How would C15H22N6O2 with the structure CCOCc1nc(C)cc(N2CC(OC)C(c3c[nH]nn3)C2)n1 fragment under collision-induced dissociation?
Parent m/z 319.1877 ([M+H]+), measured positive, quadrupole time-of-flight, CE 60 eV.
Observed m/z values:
186.092 (30), 185.085 (30), 173.092 (30), 172.083 (30), 160.086 (24), 148.087 (36), 147.079 (24), 146.074 (26), 135.074 (25), 133.076 (22), 132.065 (29), 131.061 (23), 119.061 (33), 107.060 (100), 106.052 (46), 105.047 (32), 93.045 (35), 92.049 (25), 81.044 (27), 80.049 (65)
Ion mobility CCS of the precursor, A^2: 181.5
